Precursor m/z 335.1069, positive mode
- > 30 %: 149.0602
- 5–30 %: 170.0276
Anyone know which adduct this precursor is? [M+H]+. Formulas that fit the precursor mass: C10H17F3N2O7 (+2.5 ppm), C16H18N2O4S (+2.7 ppm), C17H19FN2S2 (+6.7 ppm), C20H10N6 (+8.8 ppm), C10H23O10P (-9.8 ppm); 90 CHNOPSFCl formulas within 10 ppm. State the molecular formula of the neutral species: C16H18N2O4S. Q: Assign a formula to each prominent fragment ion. 170.0276 C7H8NO2S+; 149.0602 C9H9O2+. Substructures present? amide, benzene ring, thiazole. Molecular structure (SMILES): c1(C)csc(=O)n1CCC(=O)NCc1ccc2c(c1)OCCO2. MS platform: Bruker timsTOF Pro 2. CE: 20 eV. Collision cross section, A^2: 182.9.
